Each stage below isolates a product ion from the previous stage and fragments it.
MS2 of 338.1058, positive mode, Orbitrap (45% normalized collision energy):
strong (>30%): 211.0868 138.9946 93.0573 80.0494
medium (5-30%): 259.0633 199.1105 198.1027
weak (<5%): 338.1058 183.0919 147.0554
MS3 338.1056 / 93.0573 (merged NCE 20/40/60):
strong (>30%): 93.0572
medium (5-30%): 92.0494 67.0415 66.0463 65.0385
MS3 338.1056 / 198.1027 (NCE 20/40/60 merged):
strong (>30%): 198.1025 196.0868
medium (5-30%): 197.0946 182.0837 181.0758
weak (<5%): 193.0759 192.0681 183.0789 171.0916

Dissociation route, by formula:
C19H17ClN3O+, minus C13H10ClN2O gives C6H7N+
C19H17ClN3O+, minus C7H5ClO gives C12H12N3+
{"adduct": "[M+H]+", "formula": "C19H16ClN3O", "name": "2-chloro-N-{3-[(4-pyridinylmethyl)amino]phenyl}benzamide", "smiles": "O=C(Nc1cccc(NCc2ccncc2)c1)c1ccccc1Cl"}
